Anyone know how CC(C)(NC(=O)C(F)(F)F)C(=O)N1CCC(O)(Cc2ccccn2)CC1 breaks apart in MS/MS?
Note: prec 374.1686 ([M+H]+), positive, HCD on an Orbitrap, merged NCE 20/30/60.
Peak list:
<pre>
93.0570 (15) [C6H7N+]
130.0650 (25) [C9H8N+]
143.0729 (21) [C10H9N+]
146.0963 (23) [C10H12N+]
154.0473 (14) [C5H7F3NO+]
158.0963 (100) [C11H12N+]
175.1230 (15) [C11H15N2+]
356.1578 (29) [C17H21F3N3O2+]
</pre>
